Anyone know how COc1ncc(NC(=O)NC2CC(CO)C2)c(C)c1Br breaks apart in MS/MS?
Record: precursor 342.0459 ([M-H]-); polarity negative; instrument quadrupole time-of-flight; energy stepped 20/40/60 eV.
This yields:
#m/z	intensidad
78.920	584
199.959	483
214.982	999
CCS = 175.3
